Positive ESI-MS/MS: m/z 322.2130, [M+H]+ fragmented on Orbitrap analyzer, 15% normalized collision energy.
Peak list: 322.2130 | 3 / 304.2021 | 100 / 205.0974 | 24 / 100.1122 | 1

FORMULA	C17H27N3O3
FRAGMENTS	304.2021 C17H26N3O2+; 205.0974 C11H13N2O2+
SMILES	CCC(C)C(CO)NC(=O)Cn1nc2c(cc1=O)CCCCC2
